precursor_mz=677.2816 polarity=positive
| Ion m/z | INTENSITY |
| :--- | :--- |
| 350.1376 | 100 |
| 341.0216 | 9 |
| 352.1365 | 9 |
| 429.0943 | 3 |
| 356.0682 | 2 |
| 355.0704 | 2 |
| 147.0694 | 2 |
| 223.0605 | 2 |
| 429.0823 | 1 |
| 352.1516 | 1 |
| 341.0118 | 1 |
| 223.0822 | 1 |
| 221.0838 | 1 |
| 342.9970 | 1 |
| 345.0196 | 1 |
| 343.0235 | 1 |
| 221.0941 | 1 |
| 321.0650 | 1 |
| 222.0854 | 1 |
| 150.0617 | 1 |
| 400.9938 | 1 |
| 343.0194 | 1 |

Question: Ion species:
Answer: [2M+Na]+
Question: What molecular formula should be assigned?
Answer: C19H21NO4
Question: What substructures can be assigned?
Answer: amide, methoxy, benzene ring
Question: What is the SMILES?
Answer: CN(CC1COc2ccccc2O1)C(=O)Cc1ccccc1OC
Question: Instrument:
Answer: Bruker timsTOF Pro 2
Question: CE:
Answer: 40 eV
Question: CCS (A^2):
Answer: 239.9
